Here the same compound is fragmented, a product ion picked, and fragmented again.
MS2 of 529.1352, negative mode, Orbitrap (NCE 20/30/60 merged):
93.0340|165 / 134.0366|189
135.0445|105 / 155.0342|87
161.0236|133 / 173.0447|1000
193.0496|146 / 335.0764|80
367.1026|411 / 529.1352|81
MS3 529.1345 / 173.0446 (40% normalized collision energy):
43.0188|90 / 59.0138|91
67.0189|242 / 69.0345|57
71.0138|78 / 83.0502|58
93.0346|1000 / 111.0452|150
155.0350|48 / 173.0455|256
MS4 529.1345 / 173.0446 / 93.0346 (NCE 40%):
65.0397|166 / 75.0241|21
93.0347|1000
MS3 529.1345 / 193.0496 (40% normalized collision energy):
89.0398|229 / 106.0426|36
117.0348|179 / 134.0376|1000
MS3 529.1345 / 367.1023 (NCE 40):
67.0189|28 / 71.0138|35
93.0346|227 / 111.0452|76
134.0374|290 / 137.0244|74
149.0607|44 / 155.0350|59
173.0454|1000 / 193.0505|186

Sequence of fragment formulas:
C26H25O12-, minus C19H16O7 gives C7H9O5-, minus CH4O4 gives C6H5O-
C26H25O12-, minus C16H16O8 gives C10H9O4-
C26H25O12-, minus C9H6O3 gives C17H19O9-
In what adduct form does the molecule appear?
[M-H]-
Formula:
C26H26O12
Assign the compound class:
Organooxygen compounds
Putative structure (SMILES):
COc1cc(C=CC(=O)OC2CC(O)(C(=O)O)CC(O)C2OC(=O)C=Cc2ccc(O)c(O)c2)ccc1O
Substance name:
4-Caffeoyl-5-feruloylquinic acid
Found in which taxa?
Coffea canephora
